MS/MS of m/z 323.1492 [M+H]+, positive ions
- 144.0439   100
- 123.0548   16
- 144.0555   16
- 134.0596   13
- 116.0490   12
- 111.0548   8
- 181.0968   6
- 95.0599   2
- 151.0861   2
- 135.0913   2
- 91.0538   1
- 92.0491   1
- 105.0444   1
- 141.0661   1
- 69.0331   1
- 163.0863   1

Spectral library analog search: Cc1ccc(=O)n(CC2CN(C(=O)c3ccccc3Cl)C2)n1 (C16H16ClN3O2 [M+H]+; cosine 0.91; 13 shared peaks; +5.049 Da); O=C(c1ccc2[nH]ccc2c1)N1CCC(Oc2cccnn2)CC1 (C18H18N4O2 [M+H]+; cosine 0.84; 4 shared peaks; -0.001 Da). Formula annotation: C18H18N4O2. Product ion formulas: 144.0555 C8H6N3+; 144.0439 C9H6NO+; 134.0596 C8H8NO+; 123.0548 C6H7N2O+; 116.0490 C8H6N+. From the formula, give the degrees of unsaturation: 12. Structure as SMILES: Cc1ccc(=O)n(CC2CN(C(=O)c3ccc4cc[nH]c4c3)C2)n1. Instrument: Orbitrap ID-X. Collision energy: NCE 60.
